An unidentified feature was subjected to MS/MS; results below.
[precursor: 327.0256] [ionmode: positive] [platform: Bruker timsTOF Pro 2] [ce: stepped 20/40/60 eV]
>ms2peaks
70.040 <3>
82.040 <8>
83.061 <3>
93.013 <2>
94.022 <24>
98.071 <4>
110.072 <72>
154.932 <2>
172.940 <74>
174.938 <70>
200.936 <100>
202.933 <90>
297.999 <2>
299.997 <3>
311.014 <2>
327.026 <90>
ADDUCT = [M+H]+
FORMULA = C12H12BrFN4O
GROUPS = amide, benzene ring, aryl fluoride, aryl bromide
SMILES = CCn1cnnc1CNC(=O)c1cc(F)cc(Br)c1
